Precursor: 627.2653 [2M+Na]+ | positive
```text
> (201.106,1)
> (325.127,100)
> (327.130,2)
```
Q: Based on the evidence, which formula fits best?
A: C15H18N4O3
Q: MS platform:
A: Bruker timsTOF Pro 2
Q: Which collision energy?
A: 20 eV
Q: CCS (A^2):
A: 252.8
